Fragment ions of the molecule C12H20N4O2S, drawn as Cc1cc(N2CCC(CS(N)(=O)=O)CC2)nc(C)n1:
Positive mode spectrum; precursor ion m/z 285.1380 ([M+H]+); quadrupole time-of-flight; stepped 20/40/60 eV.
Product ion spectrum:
-----
108.0690	15 = C6H8N2+
135.0926	4 = C8H11N2+
136.0876	24 = C7H10N3+
148.0878	6 = C8H10N3+
150.1034	12 = C8H12N3+
151.1105	8
162.1030	8 = C9H12N3+
163.1109	5
176.1189	15 = C10H14N3+
190.1345	6 = C11H16N3+
204.1500	17 = C12H18N3+
285.1386	100 = C12H21N4O2S+
-----
Collision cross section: 168.8
